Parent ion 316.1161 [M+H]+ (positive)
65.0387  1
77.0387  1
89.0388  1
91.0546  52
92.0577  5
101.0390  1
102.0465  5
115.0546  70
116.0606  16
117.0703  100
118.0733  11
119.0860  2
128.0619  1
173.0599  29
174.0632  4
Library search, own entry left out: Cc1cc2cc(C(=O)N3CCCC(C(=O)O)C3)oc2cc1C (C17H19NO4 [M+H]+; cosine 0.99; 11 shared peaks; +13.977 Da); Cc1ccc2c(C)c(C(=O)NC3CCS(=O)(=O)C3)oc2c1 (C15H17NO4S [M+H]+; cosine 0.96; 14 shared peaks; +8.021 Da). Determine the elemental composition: C15H16F3NO3. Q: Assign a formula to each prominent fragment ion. 173.0599 C11H9O2+; 117.0703 C9H9+; 115.0546 C9H7+. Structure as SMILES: Cc1cc2cc(C(=O)NCCC(O)C(F)(F)F)oc2cc1C. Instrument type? Bruker timsTOF Pro 2. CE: 60 eV. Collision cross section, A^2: 171.2.
